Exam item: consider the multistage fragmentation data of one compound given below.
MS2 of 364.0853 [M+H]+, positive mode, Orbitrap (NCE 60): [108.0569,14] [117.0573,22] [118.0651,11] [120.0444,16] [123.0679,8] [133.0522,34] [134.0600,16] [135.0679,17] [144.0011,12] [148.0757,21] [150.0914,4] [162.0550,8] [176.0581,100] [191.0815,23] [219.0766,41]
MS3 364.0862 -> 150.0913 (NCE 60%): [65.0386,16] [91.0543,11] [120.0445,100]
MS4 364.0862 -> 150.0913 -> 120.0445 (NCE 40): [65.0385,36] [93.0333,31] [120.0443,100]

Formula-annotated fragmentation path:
C17H16ClFN3O3+ -(C8H4ClFN2O2)-> C9H12NO+ -(C2H6)-> C7H6NO+
Question: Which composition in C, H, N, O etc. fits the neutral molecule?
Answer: C17H15ClFN3O3
Question: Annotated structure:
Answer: COc1ccc(C(=O)Nc2cccc(F)c2Cl)cc1N1CCNC1=O
